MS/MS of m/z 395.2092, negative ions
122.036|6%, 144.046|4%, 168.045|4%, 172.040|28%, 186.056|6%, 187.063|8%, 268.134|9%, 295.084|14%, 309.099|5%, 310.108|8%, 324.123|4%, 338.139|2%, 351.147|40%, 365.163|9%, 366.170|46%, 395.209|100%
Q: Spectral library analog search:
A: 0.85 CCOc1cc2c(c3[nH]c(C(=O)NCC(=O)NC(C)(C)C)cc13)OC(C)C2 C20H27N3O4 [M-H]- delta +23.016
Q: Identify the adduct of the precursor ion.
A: [M-H]-
Q: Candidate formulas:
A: C22H28N4O3 (+0.8 ppm), C19H35ClF2N2S (-3.2 ppm), C19H38ClO4P (-7.9 ppm); 62 CHNOPSFCl formulas within 10 ppm
Q: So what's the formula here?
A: C22H28N4O3
Q: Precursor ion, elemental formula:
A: C22H27N4O3-
Q: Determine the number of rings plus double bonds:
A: 11
Q: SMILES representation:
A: CCOc1cc2c(c3[nH]c(C(=O)Nc4cc(C)nn4C(C)(C)C)cc13)OC(C)C2
Q: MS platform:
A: Bruker timsTOF Pro 2
Q: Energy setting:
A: stepped 20/40/60 eV
Q: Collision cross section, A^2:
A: 210.3
